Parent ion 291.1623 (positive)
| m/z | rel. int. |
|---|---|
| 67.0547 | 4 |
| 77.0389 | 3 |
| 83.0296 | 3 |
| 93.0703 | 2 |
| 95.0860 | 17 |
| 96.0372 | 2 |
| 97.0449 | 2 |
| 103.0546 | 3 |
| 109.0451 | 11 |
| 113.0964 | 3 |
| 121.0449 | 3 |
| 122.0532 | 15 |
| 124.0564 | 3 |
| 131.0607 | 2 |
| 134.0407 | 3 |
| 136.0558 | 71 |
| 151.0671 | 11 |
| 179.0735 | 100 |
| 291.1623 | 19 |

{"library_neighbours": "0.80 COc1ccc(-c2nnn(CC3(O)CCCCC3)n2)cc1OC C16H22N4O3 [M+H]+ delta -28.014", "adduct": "[M+H]+", "candidate_formulas": "C15H19FN4O (+2.5 ppm), C9H21F3N4O3 (-5.3 ppm), C16H28Cl2 (-6.1 ppm), C18H18N4 (+6.5 ppm), C10H19F5N4 (+7.0 ppm); 17 CHNOPSFCl formulas within 10 ppm", "formula": "C15H19FN4O", "diagnostic_ions": "109.0451 = fluorobenzyl; 77.0389 = phenyl", "smiles": "Cc1cc(-c2nnn(CC3(O)CCCCC3)n2)ccc1F", "instrument": "Bruker timsTOF Pro 2", "collision_energy": "stepped 20/40/60 eV", "ccs": "171.4"}
